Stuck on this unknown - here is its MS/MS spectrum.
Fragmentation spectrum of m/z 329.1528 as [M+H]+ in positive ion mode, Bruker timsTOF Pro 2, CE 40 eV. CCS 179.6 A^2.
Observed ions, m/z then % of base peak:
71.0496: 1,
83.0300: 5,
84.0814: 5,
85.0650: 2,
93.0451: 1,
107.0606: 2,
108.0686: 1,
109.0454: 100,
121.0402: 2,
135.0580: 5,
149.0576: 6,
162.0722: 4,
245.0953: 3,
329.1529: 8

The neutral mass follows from [M+H]+ as 329.1528 - 1.0073 = 328.1455 Da.
Accurate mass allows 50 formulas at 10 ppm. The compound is C16H17FN6O (+2.2 ppm, 11 rings plus double bonds).
Fragments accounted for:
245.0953 C11H10FN6+, loss of C5H8O
162.0722 C10H9FN+, loss of C6H9N5O
109.0454 C7H6F+, loss of C9H12N6O; fluorobenzyl
84.0814 C5H10N+, loss of C11H8FN5O
Spectrum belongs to N-[(3-fluorophenyl)methyl]-N-[(oxolan-2-yl)methyl]-[1,2,3,4]tetrazolo[1,5-b]pyridazin-6-amine (C16H17FN6O); structure given as Fc1cccc(CN(CC2CCCO2)c2ccc3nnnn3n2)c1.
